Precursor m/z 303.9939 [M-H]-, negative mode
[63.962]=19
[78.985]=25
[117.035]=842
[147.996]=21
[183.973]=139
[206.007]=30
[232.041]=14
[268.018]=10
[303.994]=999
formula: C15H9Cl2NO2
rdbe: 11
smiles: O=c1cc(Nc2cc(Cl)cc(Cl)c2)c2ccccc2o1
instrument: Orbitrap ID-X
collision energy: stepped or merged NCE 20/30/45/60
